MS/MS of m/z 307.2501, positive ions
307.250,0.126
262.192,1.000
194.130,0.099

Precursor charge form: [M+H]+. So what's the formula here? C17H30N4O. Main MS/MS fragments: 262.192 C15H24N3O+, 194.130 C10H16N3O+. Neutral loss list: C2H7N (dimethylamine or ethylamine) to 262.192. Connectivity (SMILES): Cc1cc(C(=O)N(CCN(C)C)C2CCCC2)nn1C(C)C. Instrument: Bruker timsTOF Pro 2. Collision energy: 20 eV. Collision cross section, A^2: 179.4.
